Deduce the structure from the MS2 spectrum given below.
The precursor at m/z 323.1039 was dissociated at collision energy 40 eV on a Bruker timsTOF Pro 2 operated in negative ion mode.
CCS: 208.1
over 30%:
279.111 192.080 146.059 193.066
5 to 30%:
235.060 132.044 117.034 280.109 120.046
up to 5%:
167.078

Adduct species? [M-H]-. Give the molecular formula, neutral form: C18H16N2O4. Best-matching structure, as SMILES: C1(=O)NCCN(C(=O)c2ccc(C(=O)O)cc2)C1c1ccccc1.
